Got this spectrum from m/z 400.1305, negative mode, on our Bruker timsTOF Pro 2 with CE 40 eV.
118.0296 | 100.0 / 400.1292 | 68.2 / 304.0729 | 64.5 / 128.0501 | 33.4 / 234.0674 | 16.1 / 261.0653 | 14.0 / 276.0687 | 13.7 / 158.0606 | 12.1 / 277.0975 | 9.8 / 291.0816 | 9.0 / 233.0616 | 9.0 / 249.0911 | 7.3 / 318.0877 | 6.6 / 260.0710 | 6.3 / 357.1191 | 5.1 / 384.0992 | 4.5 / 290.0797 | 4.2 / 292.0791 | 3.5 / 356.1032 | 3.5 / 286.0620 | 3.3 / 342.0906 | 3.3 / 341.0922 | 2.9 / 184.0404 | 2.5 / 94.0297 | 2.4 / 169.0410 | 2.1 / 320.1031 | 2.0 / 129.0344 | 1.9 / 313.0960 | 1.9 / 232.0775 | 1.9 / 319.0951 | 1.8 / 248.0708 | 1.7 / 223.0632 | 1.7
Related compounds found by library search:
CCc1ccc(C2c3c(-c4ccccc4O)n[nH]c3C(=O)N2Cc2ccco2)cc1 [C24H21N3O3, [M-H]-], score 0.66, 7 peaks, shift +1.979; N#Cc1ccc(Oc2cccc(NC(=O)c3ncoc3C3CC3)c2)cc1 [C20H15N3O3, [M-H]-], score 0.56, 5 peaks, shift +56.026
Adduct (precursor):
[M-H]-
Formula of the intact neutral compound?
C23H19N3O4
Any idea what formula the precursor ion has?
C23H18N3O4-
How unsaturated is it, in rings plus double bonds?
16
Contained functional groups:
lactam, phenol, methoxy, benzene ring, furan, pyrazole
Substance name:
5-[(furan-2-yl)methyl]-3-(2-hydroxyphenyl)-4-(3-methoxyphenyl)-1H,4H,5H,6H-pyrrolo[3,4-c]pyrazol-6-one
Propose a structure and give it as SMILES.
COc1cccc(C2c3c(-c4ccccc4O)n[nH]c3C(=O)N2Cc2ccco2)c1
